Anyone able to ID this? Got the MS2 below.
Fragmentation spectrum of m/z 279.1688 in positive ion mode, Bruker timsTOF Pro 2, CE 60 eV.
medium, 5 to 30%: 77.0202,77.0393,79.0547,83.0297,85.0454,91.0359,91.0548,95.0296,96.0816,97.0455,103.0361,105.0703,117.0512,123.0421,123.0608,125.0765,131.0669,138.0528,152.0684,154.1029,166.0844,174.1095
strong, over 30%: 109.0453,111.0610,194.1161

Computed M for [M+H]+: 279.1688 - 1.0073 = 278.1615
Formula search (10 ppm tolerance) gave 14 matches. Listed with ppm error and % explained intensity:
C13H21F3N2O +3.3 ppm, 78%
C11H18N8O +4.2 ppm, 55%
C13H24F2N2S -4.7 ppm, 46%
C16H20F2N2 +7.4 ppm, 68%
m/z 194.1161 fits C13H21F3N2O (as C9H15F3N+) and rules out C16H20F2N2.
C13H21F3N2O is favoured by the fragmentation data (+3.3 ppm; RDBE 3).
Fragment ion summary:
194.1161 C9H15F3N+, loss of C4H7NO
174.1095 C9H14F2N+, loss of C4H8FNO
166.0844 C7H11F3N+, loss of C6H11NO
154.1029 C9H13FN+, loss of C4H9F2NO
152.0684 C6H9F3N+, loss of C7H13NO
125.0765 C8H10F+, loss of C5H12F2N2O
105.0703 C8H9+, loss of C5H13F3N2O
103.0361 C5H5F2+, loss of C8H17FN2O
91.0548 C7H7+, loss of C6H15F3N2O
Correct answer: C1(NC(=O)CN2CCC(C(F)(F)F)C(C)(C)C2)CC1 with formula C13H21F3N2O
